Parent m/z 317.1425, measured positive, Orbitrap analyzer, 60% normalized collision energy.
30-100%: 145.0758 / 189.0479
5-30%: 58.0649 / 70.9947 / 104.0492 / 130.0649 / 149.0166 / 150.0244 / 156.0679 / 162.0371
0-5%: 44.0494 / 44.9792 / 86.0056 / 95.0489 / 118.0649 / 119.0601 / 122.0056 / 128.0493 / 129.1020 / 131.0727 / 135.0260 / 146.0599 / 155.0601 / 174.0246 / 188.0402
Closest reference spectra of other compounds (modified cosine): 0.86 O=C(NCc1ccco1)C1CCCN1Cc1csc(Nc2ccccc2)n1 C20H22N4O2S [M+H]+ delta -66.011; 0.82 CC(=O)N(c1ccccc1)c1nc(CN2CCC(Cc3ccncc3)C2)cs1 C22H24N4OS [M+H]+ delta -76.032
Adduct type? [M+H]+
exact_mass_neutral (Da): 316.1358
What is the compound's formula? C16H20N4OS
How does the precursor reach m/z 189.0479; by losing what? C6H12N2O
Annotated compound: 1-methyl-3-[methyl({[2-(phenylamino)-1,3-thiazol-4-yl]methyl})amino]pyrrolidin-2-one
Propose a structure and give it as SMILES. CN1CCC(N(C)Cc2csc(Nc3ccccc3)n2)C1=O
